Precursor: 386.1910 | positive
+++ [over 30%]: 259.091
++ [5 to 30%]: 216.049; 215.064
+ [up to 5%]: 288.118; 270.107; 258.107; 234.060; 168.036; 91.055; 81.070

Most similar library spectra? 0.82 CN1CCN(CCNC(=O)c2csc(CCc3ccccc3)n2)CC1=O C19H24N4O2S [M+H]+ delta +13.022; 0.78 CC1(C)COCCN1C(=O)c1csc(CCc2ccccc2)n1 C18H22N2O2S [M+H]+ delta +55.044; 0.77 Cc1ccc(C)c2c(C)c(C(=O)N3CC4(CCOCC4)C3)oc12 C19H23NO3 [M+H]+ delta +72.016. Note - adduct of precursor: [M+H]+. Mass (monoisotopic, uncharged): 385.1824. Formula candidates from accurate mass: C29H23N (+1.7 ppm), C21H27N3O2S (+3.4 ppm), C14H27F3N5O2P (-4.5 ppm), C18H31ClF3NS (+5.0 ppm); 72 CHNOPSFCl formulas within 10 ppm. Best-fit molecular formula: C21H27N3O2S. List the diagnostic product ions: 91.055 = benzyl/tropylium. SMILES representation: O=C(c1csc(CCc2ccccc2)n1)N1CCNCCC12CCOCC2. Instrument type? Bruker timsTOF Pro 2. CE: 40 eV. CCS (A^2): 184.3.
